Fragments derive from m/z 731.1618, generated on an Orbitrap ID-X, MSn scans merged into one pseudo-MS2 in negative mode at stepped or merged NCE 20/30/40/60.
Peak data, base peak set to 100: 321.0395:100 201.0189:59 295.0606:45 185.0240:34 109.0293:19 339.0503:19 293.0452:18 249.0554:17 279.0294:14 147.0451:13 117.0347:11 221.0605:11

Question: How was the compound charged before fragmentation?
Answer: [M-H]-
Question: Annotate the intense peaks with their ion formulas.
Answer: 321.0395 C18H9O6-, 295.0606 C17H11O5-, 201.0189 C11H5O4-, 185.0240 C11H5O3-, 109.0293 C6H5O2-
Question: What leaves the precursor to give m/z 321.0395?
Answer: C19H22O10
Question: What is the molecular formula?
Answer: C37H32O16
Question: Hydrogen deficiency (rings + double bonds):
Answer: 22
Question: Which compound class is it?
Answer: Phenylpropanoids and polyketides > 2-arylbenzofuran flavonoids
Question: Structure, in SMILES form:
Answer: COC(=O)C(Cc1ccc(O)c(O)c1)OC(=O)C=Cc1ccc(O)c2c1C(C(=O)OC(Cc1ccc(O)c(O)c1)C(=O)O)C(c1ccc(O)c(O)c1)O2
Question: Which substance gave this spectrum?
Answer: 9'-Methyl lithospermate B
